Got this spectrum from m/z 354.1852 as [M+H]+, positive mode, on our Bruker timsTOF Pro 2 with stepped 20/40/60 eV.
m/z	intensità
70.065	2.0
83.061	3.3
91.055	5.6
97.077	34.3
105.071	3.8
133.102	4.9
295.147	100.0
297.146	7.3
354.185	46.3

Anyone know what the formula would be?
C17H27N3O3S
Inferred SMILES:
CCC(C)c1ccc(S(=O)(=O)N2CCN(CCC(N)=O)CC2)cc1
